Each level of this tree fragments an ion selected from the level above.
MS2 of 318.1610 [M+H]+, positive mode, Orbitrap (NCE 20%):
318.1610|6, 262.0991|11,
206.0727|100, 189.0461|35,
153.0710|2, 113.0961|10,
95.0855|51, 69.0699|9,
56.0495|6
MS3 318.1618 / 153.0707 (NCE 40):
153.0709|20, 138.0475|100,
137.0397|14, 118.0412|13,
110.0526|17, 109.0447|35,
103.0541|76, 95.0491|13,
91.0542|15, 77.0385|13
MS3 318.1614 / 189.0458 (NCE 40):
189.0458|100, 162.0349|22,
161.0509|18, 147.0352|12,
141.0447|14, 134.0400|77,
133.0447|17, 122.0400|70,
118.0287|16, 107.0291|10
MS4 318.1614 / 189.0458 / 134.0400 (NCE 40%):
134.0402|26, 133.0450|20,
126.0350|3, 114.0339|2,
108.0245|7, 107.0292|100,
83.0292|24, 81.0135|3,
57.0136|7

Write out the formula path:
C17H21FN3O2+, minus C7H15NO gives C10H6FN2O+, minus C2HNO gives C8H5FN+
- Which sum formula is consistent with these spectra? C17H20FN3O2
- Structure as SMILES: CC1(C)CC(NC(=O)c2cnn(-c3ccccc3F)c2)CCO1
